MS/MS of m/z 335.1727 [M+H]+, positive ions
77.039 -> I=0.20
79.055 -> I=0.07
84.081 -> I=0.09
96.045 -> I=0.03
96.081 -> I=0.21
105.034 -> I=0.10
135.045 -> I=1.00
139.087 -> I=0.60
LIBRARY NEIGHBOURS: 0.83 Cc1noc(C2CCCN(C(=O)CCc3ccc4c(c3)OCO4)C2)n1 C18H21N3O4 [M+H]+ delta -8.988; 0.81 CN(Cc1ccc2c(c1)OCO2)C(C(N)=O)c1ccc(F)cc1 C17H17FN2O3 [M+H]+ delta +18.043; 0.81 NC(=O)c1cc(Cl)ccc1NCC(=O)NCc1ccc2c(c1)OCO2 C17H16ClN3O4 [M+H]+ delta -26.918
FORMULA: C16H22N4O4
GROUPS: amide; tertiary amine; urea; benzene ring; piperidine
SMILES: NC(=O)CN1CCC(NC(=O)NCc2ccc3c(c2)OCO3)CC1
INSTRUMENT: Bruker timsTOF Pro 2
COLLISION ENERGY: 60 eV
CCS: 180.8
